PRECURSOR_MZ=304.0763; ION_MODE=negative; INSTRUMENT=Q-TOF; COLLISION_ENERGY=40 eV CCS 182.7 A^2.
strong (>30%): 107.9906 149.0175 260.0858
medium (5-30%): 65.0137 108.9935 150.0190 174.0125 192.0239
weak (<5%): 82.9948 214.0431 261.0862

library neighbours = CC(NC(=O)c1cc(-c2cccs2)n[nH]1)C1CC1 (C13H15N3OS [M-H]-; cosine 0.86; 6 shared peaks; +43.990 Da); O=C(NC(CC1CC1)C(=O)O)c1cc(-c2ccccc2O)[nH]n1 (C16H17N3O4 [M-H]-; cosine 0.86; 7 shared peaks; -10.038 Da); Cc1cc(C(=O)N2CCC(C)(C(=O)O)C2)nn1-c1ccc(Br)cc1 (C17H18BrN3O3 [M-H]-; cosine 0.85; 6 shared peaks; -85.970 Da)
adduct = [M-H]-
formula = C14H15N3O3S
fragments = 260.0858 C13H14N3OS-, 192.0239 C8H6N3OS-, 149.0175 C7H5N2S-
neutral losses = CO2 (carbon dioxide) to 260.0858
smiles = O=C(O)C1CCCN(C(=O)c2cc(-c3cccs3)[nH]n2)C1
name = 1-[5-(thiophen-2-yl)-1H-pyrazole-3-carbonyl]piperidine-3-carboxylic acid
